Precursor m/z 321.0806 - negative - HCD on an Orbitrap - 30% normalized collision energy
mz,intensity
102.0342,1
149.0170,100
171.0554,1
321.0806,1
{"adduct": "[M-H]-", "neutral_mass": "322.0888", "candidate_formulas": "C14H12F2N4O3 (+0.4 ppm), C17H14N4OS (-3.0 ppm), C9H13ClF2N8O (+3.1 ppm), C17H20ClO2P (-3.3 ppm); 36 CHNOPSFCl formulas within 5 ppm", "formula": "C17H14N4OS", "precursor_ion": "C17H13N4OS-", "smiles": "N#Cc1cccc(C(=O)NCCn2ccc(-c3cccs3)n2)c1"}
